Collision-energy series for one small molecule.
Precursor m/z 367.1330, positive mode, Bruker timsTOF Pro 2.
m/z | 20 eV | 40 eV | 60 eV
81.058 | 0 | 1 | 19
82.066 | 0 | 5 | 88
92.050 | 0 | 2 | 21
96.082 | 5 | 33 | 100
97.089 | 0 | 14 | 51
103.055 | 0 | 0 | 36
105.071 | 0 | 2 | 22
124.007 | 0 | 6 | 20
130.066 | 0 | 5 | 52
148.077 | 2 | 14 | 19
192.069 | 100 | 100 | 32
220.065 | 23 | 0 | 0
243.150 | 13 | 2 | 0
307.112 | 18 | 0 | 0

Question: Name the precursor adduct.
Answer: [M+NH4]+
Question: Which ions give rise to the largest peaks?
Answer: 105.071 C8H9+; 103.055 C8H7+; 92.050 C6H6N+
Question: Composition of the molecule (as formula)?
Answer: C17H19NO5S
Question: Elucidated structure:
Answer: CCOc1cc(C)c(C)cc1S(=O)(=O)Nc1cccc(C(=O)O)c1
